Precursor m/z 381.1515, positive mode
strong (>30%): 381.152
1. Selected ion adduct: [M+H]+
2. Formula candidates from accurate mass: C21H18F2N4O (-1.7 ppm), C16H18F6N4 (+1.7 ppm), C20H25FO4S (-4.0 ppm), C16H16N10O2 (-4.1 ppm); 56 CHNOPSFCl formulas within 5 ppm
3. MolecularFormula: C21H18F2N4O
4. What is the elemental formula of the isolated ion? C21H19F2N4O+
5. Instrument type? Orbitrap ID-X
6. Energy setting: 20% (normalized)
